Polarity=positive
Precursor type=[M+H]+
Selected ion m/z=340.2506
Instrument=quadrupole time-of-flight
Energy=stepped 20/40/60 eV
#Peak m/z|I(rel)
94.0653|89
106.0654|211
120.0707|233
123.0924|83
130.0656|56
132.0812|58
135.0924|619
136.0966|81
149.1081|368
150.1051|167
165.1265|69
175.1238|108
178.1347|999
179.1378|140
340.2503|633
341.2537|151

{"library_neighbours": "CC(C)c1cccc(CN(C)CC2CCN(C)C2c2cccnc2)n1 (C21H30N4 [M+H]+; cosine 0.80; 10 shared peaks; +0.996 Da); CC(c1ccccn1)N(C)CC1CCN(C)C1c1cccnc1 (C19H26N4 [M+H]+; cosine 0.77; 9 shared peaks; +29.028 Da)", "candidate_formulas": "C20H29N5 (+3.0 ppm), C16H34FNO5 (+3.6 ppm), C17H35F2NOS (+7.6 ppm); 12 CHNOPSFCl formulas within 10 ppm", "formula": "C20H29N5", "fragments": "178.1347 C10H16N3+; 149.1081 C9H13N2+; 135.0924 C8H11N2+", "rdbe": "9", "groups": "tertiary amine, pyridine, pyrrolidine", "smiles": "CN(Cc1ccnc(N(C)C)c1)CC1CCN(C)C1c1cccnc1"}
